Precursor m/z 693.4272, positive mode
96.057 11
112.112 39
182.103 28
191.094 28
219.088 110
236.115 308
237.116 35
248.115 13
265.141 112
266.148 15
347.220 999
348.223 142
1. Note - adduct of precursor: [2M+H]+
2. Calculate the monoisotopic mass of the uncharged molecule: 346.2117
3. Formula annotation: C17H26N6O2
4. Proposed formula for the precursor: C34H53N12O4+
5. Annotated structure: Cc1nnc2n1CC(C(N)=O)N(C(=O)C1CN(C3CCCCC3)C1)C2
6. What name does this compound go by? 7-(1-cyclohexylazetidine-3-carbonyl)-3-methyl-5H,6H,7H,8H-[1,2,4]triazolo[4,3-a]pyrazine-6-carboxamide
7. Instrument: Bruker timsTOF Pro 2
8. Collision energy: 20/40/60 eV combined
9. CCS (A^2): 267.7
